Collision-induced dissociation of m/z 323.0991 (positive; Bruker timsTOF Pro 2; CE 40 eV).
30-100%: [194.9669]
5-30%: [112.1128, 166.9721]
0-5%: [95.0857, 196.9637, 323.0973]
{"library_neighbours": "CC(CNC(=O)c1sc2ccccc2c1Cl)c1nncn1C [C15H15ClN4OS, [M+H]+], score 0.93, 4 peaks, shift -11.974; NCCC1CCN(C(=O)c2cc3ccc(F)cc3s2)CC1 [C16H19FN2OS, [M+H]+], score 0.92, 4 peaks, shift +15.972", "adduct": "[M+H]+", "formula": "C16H19ClN2OS", "precursor_ion": "C16H20ClN2OS+", "groups": "amide, secondary amine, benzene ring, piperidine, thiophene, aryl chloride", "smiles": "O=C(NCCC1CCCNC1)c1sc2ccccc2c1Cl"}
